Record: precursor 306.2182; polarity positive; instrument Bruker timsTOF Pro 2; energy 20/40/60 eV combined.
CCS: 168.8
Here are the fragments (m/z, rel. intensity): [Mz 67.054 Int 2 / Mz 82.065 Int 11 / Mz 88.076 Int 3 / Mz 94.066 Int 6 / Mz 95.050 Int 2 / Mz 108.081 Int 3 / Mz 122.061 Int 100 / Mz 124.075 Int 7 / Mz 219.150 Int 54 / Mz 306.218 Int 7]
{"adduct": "[M+H]+", "precursor_ion": "C17H28N3O2+", "formula": "C17H27N3O2", "smiles": "Cc1ccc(C(=O)N2CCC(C)(N3CCOCC3)CC2)n1C", "name": "4-[1-(1,5-dimethyl-1H-pyrrole-2-carbonyl)-4-methylpiperidin-4-yl]morpholine"}
